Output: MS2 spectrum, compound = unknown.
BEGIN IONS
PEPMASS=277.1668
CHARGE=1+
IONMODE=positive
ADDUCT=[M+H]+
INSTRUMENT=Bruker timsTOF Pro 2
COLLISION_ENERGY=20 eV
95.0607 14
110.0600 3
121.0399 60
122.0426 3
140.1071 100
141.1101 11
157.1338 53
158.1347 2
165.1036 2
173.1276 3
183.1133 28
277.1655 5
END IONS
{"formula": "C14H20N4O2", "groups": "lactam, urea, pyridine", "smiles": "O=C(NCCN1CCCCCC1=O)Nc1cccnc1"}
